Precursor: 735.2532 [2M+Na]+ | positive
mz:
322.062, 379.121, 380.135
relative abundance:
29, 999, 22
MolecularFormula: C18H20N4O2S. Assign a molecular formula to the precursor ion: C36H40N8NaO4S2+. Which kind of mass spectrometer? Bruker timsTOF Pro 2. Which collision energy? 20/40/60 eV combined. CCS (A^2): 265.6.
